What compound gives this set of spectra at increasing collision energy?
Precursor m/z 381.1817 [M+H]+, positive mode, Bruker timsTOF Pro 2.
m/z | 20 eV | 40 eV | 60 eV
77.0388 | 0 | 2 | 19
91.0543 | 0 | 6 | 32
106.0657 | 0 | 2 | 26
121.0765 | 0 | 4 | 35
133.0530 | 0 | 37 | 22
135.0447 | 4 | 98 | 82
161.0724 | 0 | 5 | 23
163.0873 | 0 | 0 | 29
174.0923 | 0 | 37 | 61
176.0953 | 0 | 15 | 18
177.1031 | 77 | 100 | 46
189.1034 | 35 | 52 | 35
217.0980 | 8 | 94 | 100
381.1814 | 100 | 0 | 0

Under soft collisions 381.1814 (C22H25N2O4+) leads; under hard collisions 217.0980 (C12H13N2O2+) leads.
1. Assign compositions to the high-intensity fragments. 217.0980 C12H13N2O2+, 189.1034 C11H13N2O+, 177.1031 C10H13N2O+, 176.0953 C10H12N2O+, 174.0923 C11H12NO+, 163.0873 C9H11N2O+, 161.0724 C9H9N2O+, 135.0447 C8H7O2+
2. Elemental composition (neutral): C22H24N2O4
3. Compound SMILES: CC1(C)Cc2cccc(OCC(=O)Nc3ccc(N4CCCC4=O)cc3)c2O1
4. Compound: 2-[(2,2-dimethyl-2,3-dihydro-1-benzofuran-7-yl)oxy]-N-[4-(2-oxopyrrolidin-1-yl)phenyl]acetamide
